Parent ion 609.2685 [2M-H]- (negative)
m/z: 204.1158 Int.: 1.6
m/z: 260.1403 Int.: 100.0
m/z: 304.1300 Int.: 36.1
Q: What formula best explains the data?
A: C15H19N3O4
Q: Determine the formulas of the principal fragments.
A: 304.1300 C15H18N3O4-; 260.1403 C14H18N3O2-
Q: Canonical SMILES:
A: CC(C(=O)O)C(=O)N1CCN(c2ccc(C(N)=O)cc2)CC1
Q: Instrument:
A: Bruker timsTOF Pro 2
Q: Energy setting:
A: 20 eV
Q: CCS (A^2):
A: 225.4
